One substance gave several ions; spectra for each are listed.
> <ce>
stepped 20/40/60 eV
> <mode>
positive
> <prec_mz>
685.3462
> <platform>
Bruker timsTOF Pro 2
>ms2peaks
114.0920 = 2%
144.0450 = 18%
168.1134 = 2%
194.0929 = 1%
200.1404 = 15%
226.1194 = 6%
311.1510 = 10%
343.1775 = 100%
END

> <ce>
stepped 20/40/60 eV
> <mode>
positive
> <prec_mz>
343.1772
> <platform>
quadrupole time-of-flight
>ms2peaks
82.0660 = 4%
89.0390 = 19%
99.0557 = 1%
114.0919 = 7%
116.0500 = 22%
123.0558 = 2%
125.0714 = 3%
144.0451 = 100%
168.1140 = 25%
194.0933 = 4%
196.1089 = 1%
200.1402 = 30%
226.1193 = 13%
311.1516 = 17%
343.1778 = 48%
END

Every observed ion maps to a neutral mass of 342.1695 from 685.3462 as [2M+H]+; 342.1699 from 343.1772 as [M+H]+.
State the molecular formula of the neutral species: C18H22N4O3. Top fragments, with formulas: from the [M+H]+ precursor, 311.1516 C17H19N4O2+, 200.1402 C9H18N3O2+, 168.1140 C8H14N3O+, 144.0451 C9H6NO+, 116.0500 C8H6N+. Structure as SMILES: COCCN1C(=O)NC2CN(C(=O)c3cc4ccccc4[nH]3)CCC21.
